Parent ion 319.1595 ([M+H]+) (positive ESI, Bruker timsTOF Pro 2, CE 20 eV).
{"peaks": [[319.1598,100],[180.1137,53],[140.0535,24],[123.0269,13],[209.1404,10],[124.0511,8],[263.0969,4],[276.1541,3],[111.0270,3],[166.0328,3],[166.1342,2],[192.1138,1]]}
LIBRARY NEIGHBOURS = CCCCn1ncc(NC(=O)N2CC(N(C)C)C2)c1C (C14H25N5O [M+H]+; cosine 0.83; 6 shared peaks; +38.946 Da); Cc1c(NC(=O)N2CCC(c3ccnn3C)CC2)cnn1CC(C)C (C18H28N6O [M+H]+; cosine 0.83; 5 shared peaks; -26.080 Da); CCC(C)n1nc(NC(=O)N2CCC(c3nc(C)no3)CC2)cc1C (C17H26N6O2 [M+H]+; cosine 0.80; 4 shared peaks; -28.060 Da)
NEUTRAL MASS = 318.1514
FORMULA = C16H22N4OS
FRAGMENTS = 209.1404 C10H17N4O+, 180.1137 C9H14N3O+, 140.0535 C7H10NS+, 124.0511 C5H6N3O+, 123.0269 C7H7S+
SMILES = CCC(C)n1nc(NC(=O)N2CCc3sccc3C2)cc1C
NAME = N-[1-(butan-2-yl)-5-methyl-1H-pyrazol-3-yl]-4H,5H,6H,7H-thieno[3,2-c]pyridine-5-carboxamide
